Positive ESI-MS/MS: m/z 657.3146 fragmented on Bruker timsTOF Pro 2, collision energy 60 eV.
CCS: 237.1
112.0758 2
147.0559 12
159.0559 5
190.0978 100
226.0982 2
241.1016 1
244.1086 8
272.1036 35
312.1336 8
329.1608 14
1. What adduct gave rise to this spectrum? [2M+H]+
2. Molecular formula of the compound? C17H20N4O3
3. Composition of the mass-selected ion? C34H41N8O6+
4. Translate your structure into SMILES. CCN1CC(C(=O)N(C)Cc2nc3ccccc3c(=O)[nH]2)CC1=O
